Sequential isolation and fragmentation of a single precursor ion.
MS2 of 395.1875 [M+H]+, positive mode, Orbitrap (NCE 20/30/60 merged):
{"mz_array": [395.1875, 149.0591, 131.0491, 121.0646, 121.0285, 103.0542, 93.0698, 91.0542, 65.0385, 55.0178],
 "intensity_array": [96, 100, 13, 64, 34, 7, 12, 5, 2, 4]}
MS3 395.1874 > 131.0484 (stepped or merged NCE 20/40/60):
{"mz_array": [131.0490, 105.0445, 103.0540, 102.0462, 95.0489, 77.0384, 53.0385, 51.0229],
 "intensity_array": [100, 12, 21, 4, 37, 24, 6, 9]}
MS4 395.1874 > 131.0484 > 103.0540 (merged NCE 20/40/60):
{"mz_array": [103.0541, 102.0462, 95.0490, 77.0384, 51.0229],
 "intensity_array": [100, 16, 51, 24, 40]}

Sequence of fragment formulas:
C22H24FN4O2+ -(C13H17FN4O)-> C9H7O+ -(CO)-> C8H7+
formula	C22H23FN4O2
smiles	CCOc1ccccc1C(=O)N1CCN(c2nccn2-c2ccccc2F)CC1
